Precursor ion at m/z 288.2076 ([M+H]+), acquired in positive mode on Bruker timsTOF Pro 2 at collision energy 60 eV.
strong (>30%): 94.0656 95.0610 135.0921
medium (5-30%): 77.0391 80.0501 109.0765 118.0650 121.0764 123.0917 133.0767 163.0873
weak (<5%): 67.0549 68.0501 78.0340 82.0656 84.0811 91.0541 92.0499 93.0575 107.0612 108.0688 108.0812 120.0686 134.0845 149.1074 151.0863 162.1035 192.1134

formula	C17H25N3O
smiles	Cc1ncc2n1CC(C(=O)N(CC1CC1)CC1CC1)CC2
